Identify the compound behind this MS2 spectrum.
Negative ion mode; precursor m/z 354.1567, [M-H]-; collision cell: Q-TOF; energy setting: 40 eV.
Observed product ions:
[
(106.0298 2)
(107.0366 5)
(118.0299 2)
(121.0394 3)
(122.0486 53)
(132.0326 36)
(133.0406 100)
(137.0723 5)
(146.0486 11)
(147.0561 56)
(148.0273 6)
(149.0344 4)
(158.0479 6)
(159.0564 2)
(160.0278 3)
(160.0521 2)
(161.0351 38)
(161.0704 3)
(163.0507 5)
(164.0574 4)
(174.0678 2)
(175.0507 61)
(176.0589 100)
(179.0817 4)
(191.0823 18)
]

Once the [M-H]- adduct is accounted for, M = 354.1567 + 1.0073 = 355.1640 Da.
formula_candidates=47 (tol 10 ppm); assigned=C18H21N5O3; error=-1.3 ppm; rdbe=11
Peak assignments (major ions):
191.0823 C10H11N2O2-, loss of C8H9N3O
179.0817 C9H11N2O2-, loss of C9H9N3O
175.0507 C9H7N2O2-, loss of C9H13N3O
163.0507 C8H7N2O2-, loss of C10H13N3O
161.0351 C8H5N2O2-, loss of C10H15N3O
147.0561 C8H7N2O-, loss of C10H13N3O2
137.0723 C7H9N2O-, loss of C11H11N3O2
133.0406 C7H5N2O-, loss of C11H15N3O2
Matched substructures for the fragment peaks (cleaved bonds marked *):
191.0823 *CNc1cc(OC)ccc1NC(C)=O
179.0817 *Nc1cc(OC)ccc1NC(C)=O
147.0561 *Nc1cc(*)ccc1NC(C)=O
137.0723 *Nc1ccc(OC)cc1N*
Everything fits COc1ccc(NC(C)=O)c(NCc2cc(-c3cnn(C)c3C)no2)c1, a C18H21N5O3 molecule.
